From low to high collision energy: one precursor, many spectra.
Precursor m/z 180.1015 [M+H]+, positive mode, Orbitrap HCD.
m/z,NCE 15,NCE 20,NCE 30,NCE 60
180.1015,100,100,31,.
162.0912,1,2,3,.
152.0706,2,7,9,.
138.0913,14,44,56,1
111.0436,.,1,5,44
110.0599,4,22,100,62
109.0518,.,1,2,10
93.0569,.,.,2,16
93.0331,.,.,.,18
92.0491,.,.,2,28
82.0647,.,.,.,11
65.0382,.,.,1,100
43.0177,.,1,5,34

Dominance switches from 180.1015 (C10H14NO2+) to 65.0382 (C5H5+) across the collision energy range.
fragments: 138.0913 C8H12NO+; 110.0599 C6H8NO+; 93.0569 C6H7N+; 93.0331 C6H5O+; 92.0491 C6H6N+; 82.0647 C5H8N+; 65.0382 C5H5+; 43.0177 C2H3O+
formula: C10H13NO2
class: Benzenoids > Benzene and substituted derivatives > Anilides
name: phenacetin
smiles: CCOc1ccc(NC(C)=O)cc1
